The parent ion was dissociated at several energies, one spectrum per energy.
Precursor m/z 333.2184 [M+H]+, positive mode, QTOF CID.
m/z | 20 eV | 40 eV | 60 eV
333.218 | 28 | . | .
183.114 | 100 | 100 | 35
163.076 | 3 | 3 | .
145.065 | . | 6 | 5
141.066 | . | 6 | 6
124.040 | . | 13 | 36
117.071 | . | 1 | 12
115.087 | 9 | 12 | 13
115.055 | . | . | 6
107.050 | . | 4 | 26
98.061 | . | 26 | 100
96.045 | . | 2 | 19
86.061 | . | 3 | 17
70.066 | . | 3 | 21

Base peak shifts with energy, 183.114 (C9H15N2O2+) first, then 98.061 (C5H8NO+) at the top of the ramp.
- State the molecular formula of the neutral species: C19H28N2O3
- Molecular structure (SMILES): CC(C)(C)c1ccc(OCCCC(=O)N2CCC(C(N)=O)C2)cc1
